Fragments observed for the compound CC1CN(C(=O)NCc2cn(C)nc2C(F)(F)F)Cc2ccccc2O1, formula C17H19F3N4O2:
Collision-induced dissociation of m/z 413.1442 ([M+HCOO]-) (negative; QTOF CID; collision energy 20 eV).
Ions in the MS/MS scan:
162.093[100],367.139[51],261.097[18],204.039[4]
